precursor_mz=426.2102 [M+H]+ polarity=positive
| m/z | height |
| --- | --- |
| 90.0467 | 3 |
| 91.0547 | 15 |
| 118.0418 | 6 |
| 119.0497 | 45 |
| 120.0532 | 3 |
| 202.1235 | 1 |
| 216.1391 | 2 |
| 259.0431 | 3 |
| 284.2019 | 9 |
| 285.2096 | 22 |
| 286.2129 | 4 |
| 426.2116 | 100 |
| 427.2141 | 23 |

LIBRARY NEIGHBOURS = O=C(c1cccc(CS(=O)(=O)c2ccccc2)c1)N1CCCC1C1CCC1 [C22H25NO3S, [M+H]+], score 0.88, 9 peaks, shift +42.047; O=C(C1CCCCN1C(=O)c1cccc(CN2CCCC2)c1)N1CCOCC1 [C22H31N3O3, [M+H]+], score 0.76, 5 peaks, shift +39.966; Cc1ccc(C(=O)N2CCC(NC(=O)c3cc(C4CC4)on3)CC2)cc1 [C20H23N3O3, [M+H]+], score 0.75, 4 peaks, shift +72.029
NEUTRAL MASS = 425.2025
CANDIDATE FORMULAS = C25H31NO3S (+1.1 ppm), C11H31ClF2N9O2P (+8.1 ppm), C26H29F2NS (+9.5 ppm); 100 CHNOPSFCl formulas within 10 ppm
FORMULA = C25H31NO3S
PRECURSOR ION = C25H32NO3S+
FRAGMENTS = 285.2096 C19H27NO+; 284.2019 C19H26NO+; 259.0431 C14H11O3S+; 119.0497 C8H7O+; 118.0418 C8H6O+; 91.0547 C7H7+
RDBE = 11
NAME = 2-{3-[(benzenesulfonyl)methyl]benzoyl}-2-azaspiro[5.6]dodecane
SMILES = O=C(c1cccc(CS(=O)(=O)c2ccccc2)c1)N1CCCC2(CCCCCC2)C1
INSTRUMENT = Bruker timsTOF Pro 2
COLLISION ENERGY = 20/40/60 eV combined
CCS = 202.2
